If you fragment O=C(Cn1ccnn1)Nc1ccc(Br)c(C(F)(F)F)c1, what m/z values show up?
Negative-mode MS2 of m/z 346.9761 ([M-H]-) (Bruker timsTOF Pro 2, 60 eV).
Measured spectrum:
msms = [(199.025, 8), (179.017, 6), (159.013, 2), (151.024, 3), (111.012, 6), (78.919, 100)]
CCS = 161.6
